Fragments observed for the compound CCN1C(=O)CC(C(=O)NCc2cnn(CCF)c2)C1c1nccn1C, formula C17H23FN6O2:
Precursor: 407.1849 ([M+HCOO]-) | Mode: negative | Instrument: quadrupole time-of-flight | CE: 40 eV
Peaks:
98.0243 43 C4H4NO2- / 110.0607 3 C6H8NO- / 120.0548 3 C6H6N3- / 148.0525 8 / 161.0729 3 / 164.0827 32 C8H10N3O- / 204.0761 9 C10H10N3O2- / 217.1092 3 C11H13N4O- / 223.0778 8 / 224.0840 100 C10H11FN3O2- / 235.1222 11 / 251.1303 4 / 263.1313 4 C13H16FN4O- / 263.1364 3 / 265.1071 8 / 265.1134 6 / 279.1288 22 / 290.1432 82 C14H17FN5O- / 361.1785 13 C17H22FN6O2-
